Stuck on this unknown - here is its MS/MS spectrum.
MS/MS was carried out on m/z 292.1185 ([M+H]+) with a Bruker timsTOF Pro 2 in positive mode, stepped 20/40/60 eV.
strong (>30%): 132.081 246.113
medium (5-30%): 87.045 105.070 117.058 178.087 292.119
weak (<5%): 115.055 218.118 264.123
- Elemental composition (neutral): C15H17NO5
- Structure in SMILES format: O=C(O)C1c2ccccc2CCN1C(=O)C1COCCO1
